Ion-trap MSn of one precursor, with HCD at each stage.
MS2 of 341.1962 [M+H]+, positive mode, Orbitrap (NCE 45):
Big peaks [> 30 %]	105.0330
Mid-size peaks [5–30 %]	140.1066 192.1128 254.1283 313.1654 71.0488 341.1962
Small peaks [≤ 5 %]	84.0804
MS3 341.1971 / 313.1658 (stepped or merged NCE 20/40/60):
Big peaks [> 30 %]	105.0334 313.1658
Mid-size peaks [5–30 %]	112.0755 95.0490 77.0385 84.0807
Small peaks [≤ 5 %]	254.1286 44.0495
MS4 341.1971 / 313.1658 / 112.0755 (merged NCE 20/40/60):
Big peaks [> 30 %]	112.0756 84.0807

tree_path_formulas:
C19H25N4O2+, minus C2H4 gives C17H21N4O2+, minus C11H11N3O gives C6H10NO+
1. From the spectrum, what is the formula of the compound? C19H24N4O2
2. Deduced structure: O=C(Nc1cn[nH]c1C1CCCN(C2CCOC2)C1)c1ccccc1
